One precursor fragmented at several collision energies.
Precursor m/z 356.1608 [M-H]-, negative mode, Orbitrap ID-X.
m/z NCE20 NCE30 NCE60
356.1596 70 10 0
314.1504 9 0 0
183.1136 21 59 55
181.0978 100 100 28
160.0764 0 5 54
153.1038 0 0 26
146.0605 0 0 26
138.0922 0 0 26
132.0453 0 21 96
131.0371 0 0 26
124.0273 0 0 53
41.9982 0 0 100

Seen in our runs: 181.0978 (C9H13N2O2-) tops the low-energy scan, 41.9982 (CNO-) tops the high-energy scan.
Assigned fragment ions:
183.1136 C9H15N2O2-; 181.0978 C9H13N2O2-; 160.0764 C10H10NO-; 146.0605 C9H8NO-; 138.0922 C8H12NO-; 132.0453 C8H6NO-; 131.0371 C8H5NO-; 124.0273 C5H4N2O2-
Best-fit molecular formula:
C19H23N3O4
Best-matching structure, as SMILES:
CC(=O)N1c2ccccc2C2(O)CC3C(=O)NC(CC(C)C)C(=O)N3C12
Compound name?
Protubonine A
